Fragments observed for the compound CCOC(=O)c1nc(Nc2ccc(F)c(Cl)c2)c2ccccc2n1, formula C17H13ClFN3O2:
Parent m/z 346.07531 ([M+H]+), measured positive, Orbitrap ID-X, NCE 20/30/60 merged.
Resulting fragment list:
90.03337:3 129.04426:6 144.00064:3 156.99592:5 237.06942:38 238.07716:7 239.08515:2 272.03841:92 274.05423:36 290.04902:100 346.07520:91
